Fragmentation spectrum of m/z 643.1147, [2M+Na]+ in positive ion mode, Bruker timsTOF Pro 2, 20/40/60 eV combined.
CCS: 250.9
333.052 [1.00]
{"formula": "C13H14N2O5S"}
